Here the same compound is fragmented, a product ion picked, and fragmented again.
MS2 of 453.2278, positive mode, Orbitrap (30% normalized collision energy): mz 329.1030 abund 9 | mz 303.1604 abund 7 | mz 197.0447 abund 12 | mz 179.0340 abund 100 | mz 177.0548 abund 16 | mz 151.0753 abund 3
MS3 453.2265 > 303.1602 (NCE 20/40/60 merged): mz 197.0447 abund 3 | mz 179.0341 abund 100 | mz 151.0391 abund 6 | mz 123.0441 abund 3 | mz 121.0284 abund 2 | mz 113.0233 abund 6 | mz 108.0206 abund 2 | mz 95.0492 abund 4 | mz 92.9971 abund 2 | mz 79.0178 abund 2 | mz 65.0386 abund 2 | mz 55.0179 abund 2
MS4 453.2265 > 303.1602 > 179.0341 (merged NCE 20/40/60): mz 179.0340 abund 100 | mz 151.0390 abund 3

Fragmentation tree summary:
C27H33O6+ -(C9H10O2)-> C18H23O4+ -(C9H16)-> C9H7O4+
Selected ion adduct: [M+H]+. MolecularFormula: C27H32O6. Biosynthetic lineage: Shikimates and Phenylpropanoids / Flavonoids. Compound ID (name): (2S)-2'-methoxykurarinone. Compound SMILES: C=C(C)C(CC=C(C)C)Cc1c(O)cc(OC)c2c1OC(c1ccc(O)cc1OC)CC2=O. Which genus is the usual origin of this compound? Sophora.
